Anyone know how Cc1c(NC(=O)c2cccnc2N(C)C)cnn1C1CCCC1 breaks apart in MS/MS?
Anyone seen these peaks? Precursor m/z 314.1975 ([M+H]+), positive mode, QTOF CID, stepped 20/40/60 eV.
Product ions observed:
78.0342=9
80.0501=3
92.0498=3
94.0656=4
121.0767=11
149.0714=100
228.1246=2
314.1980=16
CCS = 180.3
